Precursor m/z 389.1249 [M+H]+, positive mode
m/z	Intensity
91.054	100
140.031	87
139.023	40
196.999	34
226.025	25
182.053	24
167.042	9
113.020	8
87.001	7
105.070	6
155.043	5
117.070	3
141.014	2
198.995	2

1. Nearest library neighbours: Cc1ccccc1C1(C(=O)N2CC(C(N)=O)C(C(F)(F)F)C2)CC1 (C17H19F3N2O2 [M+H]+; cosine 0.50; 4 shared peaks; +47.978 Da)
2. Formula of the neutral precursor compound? C19H18F2N4OS
3. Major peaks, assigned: 226.025 C9H6F2N3S+; 196.999 C8H3F2N2S+; 91.054 C7H7+
4. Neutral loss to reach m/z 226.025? C10H13NO
5. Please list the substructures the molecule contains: amide, thioether, benzene ring, aryl fluoride
6. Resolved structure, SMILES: O=C(CSc1n[nH]c(-c2cc(F)cc(F)c2)n1)NCCCc1ccccc1
7. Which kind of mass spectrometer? Bruker timsTOF Pro 2
8. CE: 60 eV
9. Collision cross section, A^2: 192.0
